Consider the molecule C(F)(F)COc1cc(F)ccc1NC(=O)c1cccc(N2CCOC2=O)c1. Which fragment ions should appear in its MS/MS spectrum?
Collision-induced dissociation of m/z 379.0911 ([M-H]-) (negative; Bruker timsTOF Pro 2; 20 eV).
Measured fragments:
149.028 4 C8H4FNO-
150.036 33 C8H5FNO-
295.089 10 C17H12FN2O2-
297.069 4
314.071 6 C16H11FN2O4-
339.079 17 C18H12FN2O4-
359.086 100 C18H13F2N2O4-
379.093 58 C18H14F3N2O4-
Collision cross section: 184.3
